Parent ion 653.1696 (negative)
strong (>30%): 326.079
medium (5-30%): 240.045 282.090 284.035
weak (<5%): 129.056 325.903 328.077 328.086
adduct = [2M-H]-
formula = C15H18ClNO5
fragments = 326.079 C15H17ClNO5-, 282.090 C14H17ClNO3-
rdbe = 7
name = 4-[5-chloro-2-(propan-2-yloxy)benzoyl]morpholine-2-carboxylic acid
smiles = CC(C)Oc1ccc(Cl)cc1C(=O)N1CCOC(C(=O)O)C1
instrument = Bruker timsTOF Pro 2
collision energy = 40 eV
ccs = 231.6
